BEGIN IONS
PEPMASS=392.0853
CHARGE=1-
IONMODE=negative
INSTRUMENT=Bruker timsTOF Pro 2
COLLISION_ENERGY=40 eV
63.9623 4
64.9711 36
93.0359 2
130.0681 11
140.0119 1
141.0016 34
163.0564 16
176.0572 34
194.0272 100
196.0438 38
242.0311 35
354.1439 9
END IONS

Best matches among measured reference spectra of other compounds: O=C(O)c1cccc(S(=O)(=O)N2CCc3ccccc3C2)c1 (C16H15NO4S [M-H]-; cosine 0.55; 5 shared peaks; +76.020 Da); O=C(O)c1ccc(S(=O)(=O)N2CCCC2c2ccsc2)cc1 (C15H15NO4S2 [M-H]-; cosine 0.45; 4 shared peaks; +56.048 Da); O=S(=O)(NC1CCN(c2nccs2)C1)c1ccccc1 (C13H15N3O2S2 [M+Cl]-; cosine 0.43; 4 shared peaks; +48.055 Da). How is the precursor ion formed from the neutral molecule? [M-H]-. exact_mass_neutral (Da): 393.0929. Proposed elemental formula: C16H19N5O3S2. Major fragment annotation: 242.0311 C10H12NO2S2-, 196.0438 C9H10NO2S-, 194.0272 C9H8NO2S-, 141.0016 C6H5O2S-, 64.9711 HO2S-. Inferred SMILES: CSCCC(NS(=O)(=O)c1ccccc1)c1nc(-c2ccn(C)n2)no1. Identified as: N-{1-[3-(1-methyl-1H-pyrazol-3-yl)-1,2,4-oxadiazol-5-yl]-3-(methylsulfanyl)propyl}benzenesulfonamide.
